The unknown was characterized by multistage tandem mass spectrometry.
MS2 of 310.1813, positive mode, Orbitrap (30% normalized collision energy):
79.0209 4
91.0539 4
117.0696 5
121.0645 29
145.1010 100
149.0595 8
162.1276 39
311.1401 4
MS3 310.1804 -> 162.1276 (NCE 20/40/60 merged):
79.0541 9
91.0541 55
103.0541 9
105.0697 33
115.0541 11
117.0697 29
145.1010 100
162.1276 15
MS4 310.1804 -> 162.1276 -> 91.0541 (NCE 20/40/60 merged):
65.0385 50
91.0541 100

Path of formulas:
C20H24NO2+ -(C9H8O2)-> C11H16N+ -(C4H9N)-> C7H7+
ADDUCT: [M+H-H2O]+
FORMULA: C20H25NO3
SMILES: COc1cccc(CC(=O)NCC(C)(O)CCc2ccccc2)c1
